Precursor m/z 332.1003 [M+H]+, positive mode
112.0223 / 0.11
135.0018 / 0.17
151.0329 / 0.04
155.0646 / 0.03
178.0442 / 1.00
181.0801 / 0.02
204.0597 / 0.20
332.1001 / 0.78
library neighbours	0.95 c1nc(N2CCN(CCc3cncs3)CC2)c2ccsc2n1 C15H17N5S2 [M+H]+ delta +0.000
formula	C15H17N5S2
fragments	204.0597 C10H10N3S+; 178.0442 C8H8N3S+; 151.0329 C7H7N2S+; 135.0018 C6H3N2S+; 112.0223 C5H6NS+
smiles	C(CN1CCN(c2ncnc3sccc23)CC1)c1cscn1
name	1-[2-(1,3-thiazol-4-yl)ethyl]-4-{thieno[2,3-d]pyrimidin-4-yl}piperazine
instrument	Bruker timsTOF Pro 2
collision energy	20/40/60 eV combined
ccs	177.6
